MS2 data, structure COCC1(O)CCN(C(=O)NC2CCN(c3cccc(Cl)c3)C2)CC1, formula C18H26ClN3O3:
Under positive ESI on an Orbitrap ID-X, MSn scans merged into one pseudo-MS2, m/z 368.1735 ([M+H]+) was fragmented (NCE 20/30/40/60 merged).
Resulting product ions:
180.0574	100	C10H11ClN+
75.0229	37	C6H3+
96.0807	34	C6H10N+
138.0104	32	C7H5ClN+
129.0101	27
223.0634	26	C11H12ClN2O+
139.0058	18
128.1068	14	C7H14NO+
146.1173	10	C7H16NO2+
110.9996	6	C6H4Cl+
143.0729	6	C10H9N+
67.0541	6	C5H7+
80.0494	5	C5H6N+
178.0419	5	C10H9ClN+
81.0572	5	C5H7N+
117.0573	5	C8H7N+
